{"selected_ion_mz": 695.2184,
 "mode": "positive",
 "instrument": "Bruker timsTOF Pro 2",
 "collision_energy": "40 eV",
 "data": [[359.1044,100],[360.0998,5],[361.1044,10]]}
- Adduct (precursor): [2M+Na]+
- Top-ranked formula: C16H20N2O4S
- Double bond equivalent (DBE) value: 8
